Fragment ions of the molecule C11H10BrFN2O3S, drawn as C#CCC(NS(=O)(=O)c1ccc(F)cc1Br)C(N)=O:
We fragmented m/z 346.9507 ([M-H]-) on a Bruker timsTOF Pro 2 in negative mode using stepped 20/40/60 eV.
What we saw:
<5%: 236.9027 [C6H3BrFO2S-]	120.0239	254.9179	171.9903 | 5-30%: 77.9659 [NO2S-]	267.0236 [C11H8FN2O3S-]	171.9861 | >30%: 251.9139 [C6H4BrFNO2S-]	78.9196 [Br-]	346.9503 [C11H9BrFN2O3S-]
CCS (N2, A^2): 158.9
